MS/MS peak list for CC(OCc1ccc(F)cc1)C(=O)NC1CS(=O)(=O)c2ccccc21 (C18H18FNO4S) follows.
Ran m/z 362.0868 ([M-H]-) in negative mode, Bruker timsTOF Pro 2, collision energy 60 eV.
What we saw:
77.041: 9 | 93.036: 18 | 95.031: 100 | 101.040: 30 | 116.050: 31 | 117.035: 34 | 118.066: 17 | 119.051: 23 | 121.029: 5 | 142.066: 20
162.001: 6 | 180.012: 12
